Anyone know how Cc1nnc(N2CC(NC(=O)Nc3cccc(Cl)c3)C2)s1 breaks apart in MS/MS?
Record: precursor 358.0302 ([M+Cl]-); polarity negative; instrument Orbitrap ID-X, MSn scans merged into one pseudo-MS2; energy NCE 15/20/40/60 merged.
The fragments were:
Big peaks (> 30 %): 322.0528 [C13H13ClN5OS-] 41.9983 [CNO-] 126.0114 [C6H5ClN-]. Mid-size peaks (5–30 %): 358.0284 126.9954 183.0343 [C6H7N4OS-] 74.0068. Small peaks (≤ 5 %): 110.0361 [C4H4N3O-] 114.0132 [C3H4N3S-] 99.0023 [C3H3N2S-] 151.0069 [C7H4ClN2-].
